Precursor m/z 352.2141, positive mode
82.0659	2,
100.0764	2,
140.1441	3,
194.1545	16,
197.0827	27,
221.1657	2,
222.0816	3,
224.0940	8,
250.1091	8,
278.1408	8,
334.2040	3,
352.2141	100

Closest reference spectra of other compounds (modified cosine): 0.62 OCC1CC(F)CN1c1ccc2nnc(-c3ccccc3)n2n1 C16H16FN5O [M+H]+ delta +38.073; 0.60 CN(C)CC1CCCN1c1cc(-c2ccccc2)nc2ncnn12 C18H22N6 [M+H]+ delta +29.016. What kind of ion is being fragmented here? [M+H]+. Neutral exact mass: 351.2059. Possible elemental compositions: C20H25N5O (+2.6 ppm), C12H26F5N5O (+3.1 ppm), C16H30FNO6 (+3.2 ppm), C14H27F2N5O3 (-3.9 ppm), C13H30N5O4P (+9.3 ppm); 22 CHNOPSFCl formulas within 10 ppm. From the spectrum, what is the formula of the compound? C20H25N5O. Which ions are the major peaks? 278.1408 C16H16N5+; 250.1091 C14H12N5+; 224.0940 C12H10N5+; 197.0827 C11H9N4+. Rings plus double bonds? 11. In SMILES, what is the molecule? CC(C)(C)C1CCN(c2ccc3nnc(-c4ccccc4)n3n2)CC1O. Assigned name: 4-tert-butyl-1-{3-phenyl-[1,2,4]triazolo[4,3-b]pyridazin-6-yl}piperidin-3-ol. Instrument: Bruker timsTOF Pro 2. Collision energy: 40 eV. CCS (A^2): 189.7.
